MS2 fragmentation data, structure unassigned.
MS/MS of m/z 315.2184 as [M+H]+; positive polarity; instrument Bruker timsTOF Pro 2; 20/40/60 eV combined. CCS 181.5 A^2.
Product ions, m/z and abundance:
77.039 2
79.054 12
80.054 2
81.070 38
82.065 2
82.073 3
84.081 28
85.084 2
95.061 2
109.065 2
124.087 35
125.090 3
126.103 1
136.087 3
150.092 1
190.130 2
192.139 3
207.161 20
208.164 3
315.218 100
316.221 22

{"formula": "C18H26N4O", "smiles": "Cc1ccc(N(C)C2CCN(C(=O)C3CC=CCC3)CC2)nn1"}
